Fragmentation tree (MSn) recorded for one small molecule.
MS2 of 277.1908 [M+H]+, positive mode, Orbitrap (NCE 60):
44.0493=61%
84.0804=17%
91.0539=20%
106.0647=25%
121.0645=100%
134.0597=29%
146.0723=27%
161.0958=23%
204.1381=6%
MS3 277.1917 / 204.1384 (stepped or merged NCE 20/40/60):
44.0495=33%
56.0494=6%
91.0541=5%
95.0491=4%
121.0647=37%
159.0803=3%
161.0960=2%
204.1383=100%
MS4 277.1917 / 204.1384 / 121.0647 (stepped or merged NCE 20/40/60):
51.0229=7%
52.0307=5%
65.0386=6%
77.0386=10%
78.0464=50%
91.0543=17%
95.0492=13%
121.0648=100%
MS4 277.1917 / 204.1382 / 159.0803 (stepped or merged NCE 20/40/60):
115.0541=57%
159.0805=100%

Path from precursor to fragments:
C16H25N2O2+, minus C3H7NO gives C13H18NO+, minus C5H9N gives C8H9O+
C16H25N2O2+, minus C3H7NO gives C13H18NO+, minus C2H7N gives C11H11O+
Based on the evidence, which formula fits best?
C16H24N2O2
What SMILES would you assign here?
COc1ccc(C2C(CNC(C)=O)CCCN2C)cc1
